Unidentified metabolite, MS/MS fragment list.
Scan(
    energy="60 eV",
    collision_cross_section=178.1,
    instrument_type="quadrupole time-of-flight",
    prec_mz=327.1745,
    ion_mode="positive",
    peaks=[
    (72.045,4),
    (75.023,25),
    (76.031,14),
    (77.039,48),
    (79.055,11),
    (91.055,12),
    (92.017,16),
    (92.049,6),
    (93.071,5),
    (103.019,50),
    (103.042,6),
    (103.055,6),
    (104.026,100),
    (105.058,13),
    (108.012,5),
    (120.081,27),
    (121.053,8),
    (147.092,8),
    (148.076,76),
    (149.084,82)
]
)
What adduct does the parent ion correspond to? [M+H]+
Assign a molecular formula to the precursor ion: C16H27N2O3S+
Which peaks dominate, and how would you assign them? 149.084 C9H11NO+, 148.076 C9H10NO+, 120.081 C8H10N+, 104.026 C7H4O+, 103.019 C7H3O+, 92.017 C2H6NOS+, 77.039 C6H5+, 75.023 C6H3+
What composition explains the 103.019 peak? C7H3O+
Identify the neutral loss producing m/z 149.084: C7H16NO2S
Which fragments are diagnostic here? 77.039 = phenyl
Formula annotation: C16H26N2O3S
Ring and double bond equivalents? 5
Translate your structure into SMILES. CCN(C(=O)c1ccc(S(=O)(=O)N(C)C)cc1)C(C)C(C)C
What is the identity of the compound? 4-(dimethylsulfamoyl)-N-ethyl-N-(3-methylbutan-2-yl)benzamide
